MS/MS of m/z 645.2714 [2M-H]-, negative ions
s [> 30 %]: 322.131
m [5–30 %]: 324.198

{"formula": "C16H22ClN3O2", "precursor_ion": "C32H43Cl2N6O4-", "instrument": "Bruker timsTOF Pro 2", "collision_energy": "20 eV", "ccs": "257.2"}
